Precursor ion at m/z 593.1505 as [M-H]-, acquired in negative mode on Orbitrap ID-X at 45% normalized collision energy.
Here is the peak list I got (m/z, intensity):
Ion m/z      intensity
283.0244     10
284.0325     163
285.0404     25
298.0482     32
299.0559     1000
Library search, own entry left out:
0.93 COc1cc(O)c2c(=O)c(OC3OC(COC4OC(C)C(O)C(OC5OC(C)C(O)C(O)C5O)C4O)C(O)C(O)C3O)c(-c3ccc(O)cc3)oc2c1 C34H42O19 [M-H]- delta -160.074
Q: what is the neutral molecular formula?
C27H30O15
Write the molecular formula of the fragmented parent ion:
C27H29O15-
Class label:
Flavonoids
Classify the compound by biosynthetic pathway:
Shikimates and Phenylpropanoids; Flavonoids; Flavones
Exam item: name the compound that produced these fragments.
3'-Methoxyapiin
Annotation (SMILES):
c1cc(-c2cc(=O)c3c(O)cc(OC4OC(CO)C(O)C(O)C4OC4OCC(O)(CO)C4O)cc3o2)cc(OC)c1O
List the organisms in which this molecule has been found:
Apium graveolens
